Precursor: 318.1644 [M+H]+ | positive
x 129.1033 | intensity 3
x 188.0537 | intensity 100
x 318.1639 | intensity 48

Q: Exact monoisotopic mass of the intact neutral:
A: 317.1562
Q: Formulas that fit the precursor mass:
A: C11H22F3N3O4 (+2.8 ppm), C17H23N3OS (+3.0 ppm), C19H21F2NO (-6.3 ppm), C12H23F4N3S (+7.1 ppm), C9H22ClF2N7O (+9.1 ppm); 32 CHNOPSFCl formulas within 10 ppm
Q: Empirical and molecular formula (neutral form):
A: C17H23N3OS
Q: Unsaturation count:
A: 8
Q: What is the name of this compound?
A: 2-(4-{[4-(4-methyl-1,3-thiazol-5-yl)phenyl]methyl}piperazin-1-yl)ethan-1-ol
Q: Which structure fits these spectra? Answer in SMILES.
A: Cc1ncsc1-c1ccc(CN2CCN(CCO)CC2)cc1
Q: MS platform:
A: Bruker timsTOF Pro 2
Q: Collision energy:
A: 20 eV
Q: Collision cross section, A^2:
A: 188.3
